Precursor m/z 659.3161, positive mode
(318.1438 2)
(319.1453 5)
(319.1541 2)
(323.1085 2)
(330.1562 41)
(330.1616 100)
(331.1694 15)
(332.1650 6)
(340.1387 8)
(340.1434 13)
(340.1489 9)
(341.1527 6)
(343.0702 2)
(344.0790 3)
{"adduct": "[2M+H]+", "formula": "C18H20FN3O2", "fragments": "330.1616 C18H21FN3O2+", "instrument": "Bruker timsTOF Pro 2", "collision_energy": "20 eV", "ccs": "246.1"}
